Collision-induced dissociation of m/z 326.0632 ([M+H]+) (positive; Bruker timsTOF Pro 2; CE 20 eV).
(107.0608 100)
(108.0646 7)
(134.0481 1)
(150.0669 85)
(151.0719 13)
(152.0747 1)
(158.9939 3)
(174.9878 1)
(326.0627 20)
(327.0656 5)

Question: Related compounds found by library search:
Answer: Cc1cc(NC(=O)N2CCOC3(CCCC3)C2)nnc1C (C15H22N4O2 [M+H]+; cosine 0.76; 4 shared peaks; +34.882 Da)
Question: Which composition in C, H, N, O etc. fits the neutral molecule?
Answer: C13H15N3O3S2
Question: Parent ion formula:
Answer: C13H16N3O3S2+
Question: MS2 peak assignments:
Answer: 158.9939 C6H7OS2+, 150.0669 C7H8N3O+, 107.0608 C6H7N2+
Question: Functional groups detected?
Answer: aniline nitrogen; sulfonamide; urea; benzene ring; thiophene
Question: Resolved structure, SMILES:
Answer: CCc1ccc(S(=O)(=O)Nc2ccc(NC(N)=O)cc2)s1
